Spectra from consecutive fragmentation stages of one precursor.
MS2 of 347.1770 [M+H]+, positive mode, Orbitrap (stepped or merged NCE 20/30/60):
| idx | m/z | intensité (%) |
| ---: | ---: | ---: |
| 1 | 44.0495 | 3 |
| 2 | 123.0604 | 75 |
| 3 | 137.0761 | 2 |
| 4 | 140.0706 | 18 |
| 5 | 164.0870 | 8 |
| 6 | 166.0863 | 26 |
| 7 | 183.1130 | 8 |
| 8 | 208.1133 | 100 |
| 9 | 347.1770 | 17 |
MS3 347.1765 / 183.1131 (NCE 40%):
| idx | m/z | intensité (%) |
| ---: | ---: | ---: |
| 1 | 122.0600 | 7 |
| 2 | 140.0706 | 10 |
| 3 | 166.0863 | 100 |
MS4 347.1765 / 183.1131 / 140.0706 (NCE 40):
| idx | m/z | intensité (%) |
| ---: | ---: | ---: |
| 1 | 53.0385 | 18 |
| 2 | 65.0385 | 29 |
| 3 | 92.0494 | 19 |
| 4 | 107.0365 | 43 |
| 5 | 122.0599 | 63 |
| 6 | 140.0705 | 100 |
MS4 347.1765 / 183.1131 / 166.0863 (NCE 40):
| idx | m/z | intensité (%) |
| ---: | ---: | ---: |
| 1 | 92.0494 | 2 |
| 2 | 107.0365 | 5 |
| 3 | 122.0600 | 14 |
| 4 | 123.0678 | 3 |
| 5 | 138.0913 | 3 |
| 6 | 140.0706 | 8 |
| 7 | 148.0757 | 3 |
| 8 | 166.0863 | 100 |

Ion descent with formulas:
C19H24FN2O3+, minus C10H9FO gives C9H15N2O2+, minus C2H5N gives C7H10NO2+
C19H24FN2O3+, minus C10H9FO gives C9H15N2O2+, minus H3N gives C9H12NO2+
Question: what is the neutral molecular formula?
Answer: C19H23FN2O3
Question: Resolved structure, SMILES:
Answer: COc1cc(C)n(CCNC(=O)CCc2ccc(F)c(C)c2)c(=O)c1
